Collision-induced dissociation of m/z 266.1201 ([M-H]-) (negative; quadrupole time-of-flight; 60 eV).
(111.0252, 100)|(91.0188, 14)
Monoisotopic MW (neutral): 267.1271. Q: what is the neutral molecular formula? C14H18FNO3. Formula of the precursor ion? C14H17FNO3-. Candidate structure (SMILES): O=C(O)C1CCCN(CCOc2ccccc2F)C1.
